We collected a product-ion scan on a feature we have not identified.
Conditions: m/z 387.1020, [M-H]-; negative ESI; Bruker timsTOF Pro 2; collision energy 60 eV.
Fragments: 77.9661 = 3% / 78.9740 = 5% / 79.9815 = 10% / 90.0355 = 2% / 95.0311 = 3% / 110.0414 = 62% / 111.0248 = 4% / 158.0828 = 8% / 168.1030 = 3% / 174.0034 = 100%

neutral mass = 388.1104
fragments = 174.0034 C6H5FNO2S-, 168.1030 C9H14NO2-, 158.0828 C7H12NO3-, 95.0311 C6H4F-, 79.9815 H2NO2S-, 78.9740 HNO2S-, 77.9661 NO2S-
formula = C16H21FN2O6S
rdbe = 7
smiles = O=C(CCNS(=O)(=O)c1ccc(F)cc1)NC(C(=O)O)C1CCCOC1
